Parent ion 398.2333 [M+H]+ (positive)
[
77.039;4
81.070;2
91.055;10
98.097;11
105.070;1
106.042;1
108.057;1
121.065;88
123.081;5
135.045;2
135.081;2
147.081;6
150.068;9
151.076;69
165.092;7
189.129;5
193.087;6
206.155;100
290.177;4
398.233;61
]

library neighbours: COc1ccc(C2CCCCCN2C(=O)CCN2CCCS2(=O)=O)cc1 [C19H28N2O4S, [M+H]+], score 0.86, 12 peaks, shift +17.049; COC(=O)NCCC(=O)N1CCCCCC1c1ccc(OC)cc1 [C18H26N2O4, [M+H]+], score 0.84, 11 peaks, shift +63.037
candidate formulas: C25H27N5 (-1.6 ppm), C24H31NO4 (+1.8 ppm), C22H36FNS2 (-3.3 ppm), C14H33Cl2N9 (+6.1 ppm); 47 CHNOPSFCl formulas within 10 ppm
formula: C24H31NO4
fragments: 206.155 C13H20NO+, 151.076 C9H11O2+, 121.065 C8H9O+
smiles: COc1ccc(C2CCCCCN2C(=O)CCc2cc(OC)ccc2OC)cc1
instrument: Bruker timsTOF Pro 2
collision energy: 20/40/60 eV combined
ccs: 196.0
